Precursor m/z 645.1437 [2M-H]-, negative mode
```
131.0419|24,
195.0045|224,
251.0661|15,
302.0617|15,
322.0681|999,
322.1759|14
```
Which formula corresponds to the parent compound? C11H15F2N3O4S
Substructures: carboxylic acid; sulfonamide; piperidine; pyrazole
Identity: 1-{[1-(2,2-difluoroethyl)-1H-pyrazol-4-yl]sulfonyl}piperidine-2-carboxylic acid
Output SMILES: C(C(F)F)n1cc(S(=O)(=O)N2CCCCC2C(=O)O)cn1
Instrument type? Bruker timsTOF Pro 2
Energy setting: 40 eV
Collision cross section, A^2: 228.4
